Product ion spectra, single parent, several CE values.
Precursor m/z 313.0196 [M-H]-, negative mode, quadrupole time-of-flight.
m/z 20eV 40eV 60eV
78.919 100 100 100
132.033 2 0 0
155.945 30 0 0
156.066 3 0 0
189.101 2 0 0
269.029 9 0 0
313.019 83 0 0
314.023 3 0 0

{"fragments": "155.945 C5H3BrN-; 78.919 Br-", "formula": "C12H15BrN2O3", "smiles": "CC(C)CC(NC(=O)c1ccncc1Br)C(=O)O"}
